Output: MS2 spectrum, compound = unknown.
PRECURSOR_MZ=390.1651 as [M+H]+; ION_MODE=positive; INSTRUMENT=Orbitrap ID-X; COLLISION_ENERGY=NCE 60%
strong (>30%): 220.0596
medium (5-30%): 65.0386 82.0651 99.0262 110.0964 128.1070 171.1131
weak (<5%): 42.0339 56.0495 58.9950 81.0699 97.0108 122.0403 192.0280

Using [M+H]+, the arithmetic 390.1651 - 1.0073 gives 389.1578 Da for M.
Within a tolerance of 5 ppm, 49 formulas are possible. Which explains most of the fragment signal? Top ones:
C20H24FN3O2S +1.3 ppm, 100%
C17H25F2N3O3S -1.7 ppm, 100%
C12H23N9O4S -4.0 ppm, 100%
Coverage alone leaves C20H24FN3O2S and C12H23N9O4S tied. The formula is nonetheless C20H24FN3O2S (+1.3 ppm, RDBE 10).
My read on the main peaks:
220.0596 C12H11FNS+, loss of C8H14N2O2
171.1131 C8H15N2O2+, loss of C12H10FNS
128.1070 C7H14NO+, loss of C13H11FN2OS
110.0964 C7H12N+, loss of C13H13FN2O2S
82.0651 C5H8N+, loss of C15H17FN2O2S
81.0699 C6H9+, loss of C14H16FN3O2S
65.0386 C5H5+, loss of C15H20FN3O2S
Name: Ibiglustat; Formula: C20H24FN3O2S; SMILES: CC(C)(NC(=O)OC1CN2CCC1CC2)c1csc(-c2ccc(F)cc2)n1
